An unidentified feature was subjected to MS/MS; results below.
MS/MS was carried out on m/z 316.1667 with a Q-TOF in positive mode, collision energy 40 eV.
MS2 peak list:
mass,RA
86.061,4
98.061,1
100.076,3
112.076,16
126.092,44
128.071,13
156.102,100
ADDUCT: [M+H]+
FORMULA: C17H21N3O3
SMILES: C12CCOCC1OCCN2Cc1nc(-c2ccc(C)cc2)no1
